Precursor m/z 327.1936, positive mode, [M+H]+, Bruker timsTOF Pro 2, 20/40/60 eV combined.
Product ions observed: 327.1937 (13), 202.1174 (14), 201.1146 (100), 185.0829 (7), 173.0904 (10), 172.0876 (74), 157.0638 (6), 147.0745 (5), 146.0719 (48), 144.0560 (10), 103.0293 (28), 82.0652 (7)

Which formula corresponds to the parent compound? C17H22N6O
SMILES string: c1cnc(N2CCN(Cc3noc(C(C)(C)C)n3)CC2)cc1C#N
